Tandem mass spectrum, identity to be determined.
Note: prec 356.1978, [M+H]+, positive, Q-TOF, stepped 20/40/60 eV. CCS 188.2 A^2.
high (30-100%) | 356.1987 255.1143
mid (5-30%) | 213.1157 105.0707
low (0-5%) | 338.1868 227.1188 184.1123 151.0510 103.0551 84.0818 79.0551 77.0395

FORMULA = C20H25N3O3
SMILES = Cc1cccc(Oc2cc(CNC(=O)N3CCC(C)(O)C3)ccn2)c1C
NAME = N-{[2-(2,3-dimethylphenoxy)pyridin-4-yl]methyl}-3-hydroxy-3-methylpyrrolidine-1-carboxamide
